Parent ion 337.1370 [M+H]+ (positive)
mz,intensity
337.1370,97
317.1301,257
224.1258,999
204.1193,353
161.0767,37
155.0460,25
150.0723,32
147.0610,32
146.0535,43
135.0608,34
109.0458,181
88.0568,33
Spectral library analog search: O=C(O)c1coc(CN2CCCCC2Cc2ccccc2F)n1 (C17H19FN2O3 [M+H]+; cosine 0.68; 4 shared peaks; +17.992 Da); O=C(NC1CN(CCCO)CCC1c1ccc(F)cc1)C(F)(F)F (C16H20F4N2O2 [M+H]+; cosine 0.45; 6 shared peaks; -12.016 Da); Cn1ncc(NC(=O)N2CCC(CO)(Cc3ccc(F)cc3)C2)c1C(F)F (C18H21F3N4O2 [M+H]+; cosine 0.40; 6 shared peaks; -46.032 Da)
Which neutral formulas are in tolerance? C17H18F2N2O3 (+3.5 ppm), C15H15F3N6 (-3.9 ppm), C19H25ClOS (-5.2 ppm), C14H22F2N2O3S (-6.5 ppm), C16H26ClFO2S (-8.6 ppm); 63 CHNOPSFCl formulas within 10 ppm
Molecular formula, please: C17H18F2N2O3
What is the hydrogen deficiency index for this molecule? 9
What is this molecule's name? 2-({4-[fluoro(2-fluorophenyl)methyl]piperidin-1-yl}methyl)-1,3-oxazole-4-carboxylic acid
Proposed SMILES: c1ccc(C(F)C2CCN(Cc3nc(C(=O)O)co3)CC2)c(F)c1
MS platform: Bruker timsTOF Pro 2
Collision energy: 20/40/60 eV combined
CCS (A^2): 180.5
